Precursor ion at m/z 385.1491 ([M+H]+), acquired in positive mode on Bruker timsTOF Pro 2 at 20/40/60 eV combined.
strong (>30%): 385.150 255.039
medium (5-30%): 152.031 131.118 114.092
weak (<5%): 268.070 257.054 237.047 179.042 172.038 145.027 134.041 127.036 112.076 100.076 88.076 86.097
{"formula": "C17H19F3N4O3", "smiles": "CN1CCOC(CNC(=O)c2nn(-c3ccccc3C(F)(F)F)cc2O)C1"}
